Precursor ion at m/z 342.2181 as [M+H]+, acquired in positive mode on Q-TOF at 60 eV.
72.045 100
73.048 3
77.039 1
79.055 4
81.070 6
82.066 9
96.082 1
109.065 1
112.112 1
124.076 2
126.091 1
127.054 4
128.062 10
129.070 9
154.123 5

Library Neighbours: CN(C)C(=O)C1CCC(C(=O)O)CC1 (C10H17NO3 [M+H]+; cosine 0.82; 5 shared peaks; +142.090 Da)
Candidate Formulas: C11H29FN7O2P (+1.1 ppm), C20H27N3O2 (+1.5 ppm), C16H23N9 (+9.3 ppm); 29 CHNOPSFCl formulas within 10 ppm
Formula: C20H27N3O2
Rdbe: 9
Smiles: CN(C)C(=O)CC1CCN(C(=O)NC2C3Cc4ccccc4C32)CC1
